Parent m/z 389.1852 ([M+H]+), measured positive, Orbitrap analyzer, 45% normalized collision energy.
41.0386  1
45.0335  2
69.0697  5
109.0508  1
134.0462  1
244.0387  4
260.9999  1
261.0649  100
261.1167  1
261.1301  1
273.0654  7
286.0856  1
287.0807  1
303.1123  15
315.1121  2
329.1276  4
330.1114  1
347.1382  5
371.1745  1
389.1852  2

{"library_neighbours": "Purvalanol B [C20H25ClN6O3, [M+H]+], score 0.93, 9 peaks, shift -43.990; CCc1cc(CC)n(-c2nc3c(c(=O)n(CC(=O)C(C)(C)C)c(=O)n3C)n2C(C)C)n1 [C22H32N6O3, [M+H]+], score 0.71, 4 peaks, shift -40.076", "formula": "C19H25ClN6O", "precursor_ion": "C19H26ClN6O+", "class": "Imidazopyrimidines / Purines and purine derivatives", "name": "purvalanol A", "smiles": "c1ccc(Nc2nc(NC(CO)C(C)C)nc3c2ncn3C(C)C)cc1Cl"}
